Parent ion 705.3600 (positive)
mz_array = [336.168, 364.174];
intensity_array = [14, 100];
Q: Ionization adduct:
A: [2M+Na]+
Q: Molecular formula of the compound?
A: C18H23N5O2
Q: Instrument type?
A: Bruker timsTOF Pro 2
Q: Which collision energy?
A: 20 eV
Q: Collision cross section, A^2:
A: 257.5
